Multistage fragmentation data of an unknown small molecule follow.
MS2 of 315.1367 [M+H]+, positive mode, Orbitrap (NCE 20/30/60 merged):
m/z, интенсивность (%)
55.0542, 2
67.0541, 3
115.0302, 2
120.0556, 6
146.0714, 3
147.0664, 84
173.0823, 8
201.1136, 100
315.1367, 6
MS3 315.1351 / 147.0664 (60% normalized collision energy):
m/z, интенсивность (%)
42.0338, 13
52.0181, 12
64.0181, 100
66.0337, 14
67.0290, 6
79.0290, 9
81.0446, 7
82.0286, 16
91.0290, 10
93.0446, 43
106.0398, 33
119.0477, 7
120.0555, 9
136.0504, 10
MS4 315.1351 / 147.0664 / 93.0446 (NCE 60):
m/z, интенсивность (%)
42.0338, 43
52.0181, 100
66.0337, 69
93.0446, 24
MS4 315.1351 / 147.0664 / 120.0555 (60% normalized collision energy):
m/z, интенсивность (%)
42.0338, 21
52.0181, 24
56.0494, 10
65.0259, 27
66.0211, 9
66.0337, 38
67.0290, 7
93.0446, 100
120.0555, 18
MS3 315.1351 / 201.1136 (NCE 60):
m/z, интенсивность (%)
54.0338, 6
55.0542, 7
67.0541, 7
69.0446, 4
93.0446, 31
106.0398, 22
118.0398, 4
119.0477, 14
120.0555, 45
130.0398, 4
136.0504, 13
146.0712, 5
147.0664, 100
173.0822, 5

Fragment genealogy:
C15H16FN6O+, minus C8H9FN2O gives C7H7N4+, minus C2H2N2 gives C5H5N2+
C15H16FN6O+, minus C8H9FN2O gives C7H7N4+, minus CHN gives C6H6N3+
C15H16FN6O+, minus C4H3FN2O gives C11H13N4+
Formula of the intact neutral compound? C15H15FN6O. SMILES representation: Fc1cnc(OC2CCN(c3nccn4nccc34)CC2)nc1.
